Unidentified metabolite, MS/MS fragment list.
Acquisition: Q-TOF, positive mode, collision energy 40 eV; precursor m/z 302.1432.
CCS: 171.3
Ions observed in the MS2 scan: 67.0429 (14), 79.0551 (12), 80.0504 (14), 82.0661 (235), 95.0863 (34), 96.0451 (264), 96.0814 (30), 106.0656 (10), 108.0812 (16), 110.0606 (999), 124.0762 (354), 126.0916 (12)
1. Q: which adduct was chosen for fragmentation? [M+H]+
2. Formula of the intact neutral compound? C14H23NO4S
3. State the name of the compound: 1-{[(3-ethyl-5-methyl-1,2-oxazol-4-yl)methanesulfonyl]methyl}cyclohexan-1-ol
4. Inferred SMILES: CCc1noc(C)c1CS(=O)(=O)CC1(O)CCCCC1
